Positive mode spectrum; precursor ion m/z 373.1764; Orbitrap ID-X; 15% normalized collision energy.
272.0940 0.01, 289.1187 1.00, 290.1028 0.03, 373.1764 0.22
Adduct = [M+H]+
Formula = C20H24N2O5
Precursor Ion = C20H25N2O5+
Fragments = 289.1187 C15H17N2O4+
Class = Organoheterocyclic compounds > Pyridines and derivatives > Pyridinecarboxylic acids and derivatives
Smiles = c1cccc(C(O)c2cc(=O)c(C(=O)O)cn2CCNC(=O)CC(C)C)c1
